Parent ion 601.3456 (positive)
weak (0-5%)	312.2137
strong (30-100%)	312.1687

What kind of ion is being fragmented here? [2M+Na]+
What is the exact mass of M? 289.1790
Molecular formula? C16H23N3O2
Instrument: Bruker timsTOF Pro 2
CE: 40 eV
CCS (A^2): 270.9
